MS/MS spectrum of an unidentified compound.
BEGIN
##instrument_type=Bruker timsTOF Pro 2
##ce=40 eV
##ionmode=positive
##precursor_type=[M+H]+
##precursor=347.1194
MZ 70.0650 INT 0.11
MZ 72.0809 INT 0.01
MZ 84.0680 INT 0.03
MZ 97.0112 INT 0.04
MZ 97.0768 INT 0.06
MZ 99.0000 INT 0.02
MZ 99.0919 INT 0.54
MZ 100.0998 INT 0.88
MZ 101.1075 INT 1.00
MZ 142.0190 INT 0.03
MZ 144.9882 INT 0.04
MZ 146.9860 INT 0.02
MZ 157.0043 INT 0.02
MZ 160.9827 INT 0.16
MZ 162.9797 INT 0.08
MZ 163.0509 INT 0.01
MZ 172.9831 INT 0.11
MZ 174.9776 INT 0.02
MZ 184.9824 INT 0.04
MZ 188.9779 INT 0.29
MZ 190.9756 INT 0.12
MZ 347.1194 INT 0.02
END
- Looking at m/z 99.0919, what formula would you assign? C5H11N2+
- Fragment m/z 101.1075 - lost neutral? C10H11ClO3S
- Suggest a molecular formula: C15H23ClN2O3S
- Output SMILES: CCCOc1cc(C)c(Cl)cc1S(=O)(=O)N1CCN(C)CC1
